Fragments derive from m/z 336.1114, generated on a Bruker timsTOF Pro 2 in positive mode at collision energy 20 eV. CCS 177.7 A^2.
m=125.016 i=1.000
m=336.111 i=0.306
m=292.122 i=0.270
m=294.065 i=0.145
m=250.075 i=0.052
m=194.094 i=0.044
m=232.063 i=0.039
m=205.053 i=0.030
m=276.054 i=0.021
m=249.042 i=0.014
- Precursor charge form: [M+H]+
- Neutral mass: 335.1037
- Candidate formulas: C16H18ClN3O3 (+1.4 ppm), C9H12F3N9O2 (-7.4 ppm), C11H20F3NO5S (+8.0 ppm), C11H24ClF2N3S2 (-8.1 ppm); 72 CHNOPSFCl formulas within 10 ppm
- Formula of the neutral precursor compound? C16H18ClN3O3
- Any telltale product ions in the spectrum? 125.016 = chlorobenzyl
- Substructures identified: carboxylic acid, amide, benzene ring, pyrazole, aryl chloride
- SMILES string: CC(C)N(Cc1cccc(Cl)c1)C(=O)Cn1cc(C(=O)O)cn1
